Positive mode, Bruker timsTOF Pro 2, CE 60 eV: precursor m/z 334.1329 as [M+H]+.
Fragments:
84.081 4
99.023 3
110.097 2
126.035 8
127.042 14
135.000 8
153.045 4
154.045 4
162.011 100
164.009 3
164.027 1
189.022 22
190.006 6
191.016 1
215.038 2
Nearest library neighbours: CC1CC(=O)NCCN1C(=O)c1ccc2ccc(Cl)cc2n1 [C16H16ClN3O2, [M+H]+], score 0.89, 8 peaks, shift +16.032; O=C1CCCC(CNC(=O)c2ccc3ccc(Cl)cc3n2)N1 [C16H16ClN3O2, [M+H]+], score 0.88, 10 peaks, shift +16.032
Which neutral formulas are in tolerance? C13H21FN3O4P (+0.8 ppm), C17H20ClN3O2 (+3.7 ppm), C14H21ClF5N (-7.9 ppm); 56 CHNOPSFCl formulas within 10 ppm
What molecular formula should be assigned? C17H20ClN3O2
What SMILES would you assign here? O=C(NC(CO)CN1CCCC1)c1ccnc2cc(Cl)ccc12
Proper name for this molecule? 7-chloro-N-[1-hydroxy-3-(pyrrolidin-1-yl)propan-2-yl]quinoline-4-carboxamide
